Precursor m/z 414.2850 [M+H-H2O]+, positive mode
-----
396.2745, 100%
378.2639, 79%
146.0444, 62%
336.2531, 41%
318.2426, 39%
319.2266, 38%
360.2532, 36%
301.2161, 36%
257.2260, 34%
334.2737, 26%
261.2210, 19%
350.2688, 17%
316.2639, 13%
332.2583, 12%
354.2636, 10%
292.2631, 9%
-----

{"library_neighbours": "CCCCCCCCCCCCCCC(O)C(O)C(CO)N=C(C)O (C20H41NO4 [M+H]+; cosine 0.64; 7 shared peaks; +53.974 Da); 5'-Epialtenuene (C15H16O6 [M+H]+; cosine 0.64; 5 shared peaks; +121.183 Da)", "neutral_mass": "431.2883", "candidate_formulas": "C22H41NO7 (0.0 ppm), C19H41F3N3O2P (-1.3 ppm), C20H41ClF3N3O (-1.7 ppm), C21H36F3N5O (+2.5 ppm); 16 CHNOPSFCl formulas within 5 ppm", "formula": "C22H41NO7", "fragments": "396.2745 C22H38NO5+, 378.2639 C22H36NO4+, 146.0444 C5H8NO4+", "class": "Fatty acids and conjugates", "groups": "carboxylic acid; ester; alcohol; primary amine", "smiles": "C(O)(C(N)C(=O)O)C(OC(C)=O)C(O)C=CCCCCCCC(O)CCCCCC", "name": "Fumifungin", "reported_from": "Aspergillus fumigatus", "instrument": "Orbitrap ID-X", "collision_energy": "NCE 15%"}
